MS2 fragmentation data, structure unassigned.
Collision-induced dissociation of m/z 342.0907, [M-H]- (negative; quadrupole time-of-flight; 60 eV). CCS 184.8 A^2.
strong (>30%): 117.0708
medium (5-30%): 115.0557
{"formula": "C19H18ClNO3", "smiles": "c1cc(Cl)c(C)c(C(=O)N2CC(C(=O)O)C(c3ccccc3)C2)c1", "name": "rac-(3R,4R)-1-(3-chloro-2-methylbenzoyl)-4-phenylpyrrolidine-3-carboxylic acid"}
